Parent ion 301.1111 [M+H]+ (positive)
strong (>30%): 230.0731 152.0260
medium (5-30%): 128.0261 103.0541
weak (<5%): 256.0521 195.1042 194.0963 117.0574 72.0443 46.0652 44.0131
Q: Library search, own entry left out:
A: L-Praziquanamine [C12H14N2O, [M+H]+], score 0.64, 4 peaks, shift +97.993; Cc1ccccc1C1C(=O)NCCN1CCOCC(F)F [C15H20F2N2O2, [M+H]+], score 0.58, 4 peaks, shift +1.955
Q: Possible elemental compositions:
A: C17H17ClN2O (+2.9 ppm), C16H22Cl2O (-3.2 ppm), C7H15ClF2N8O (+4.3 ppm); 19 CHNOPSFCl formulas within 5 ppm
Q: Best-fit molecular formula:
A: C17H17ClN2O
Q: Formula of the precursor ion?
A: C17H18ClN2O+
Q: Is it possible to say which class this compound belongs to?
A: Organoheterocyclic compounds > Benzoxazines
Q: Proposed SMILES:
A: c1cccc(C2(C)OC(=NCC)Nc3ccc(Cl)cc32)c1
Q: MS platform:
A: Orbitrap ID-X
Q: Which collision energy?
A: NCE 30%
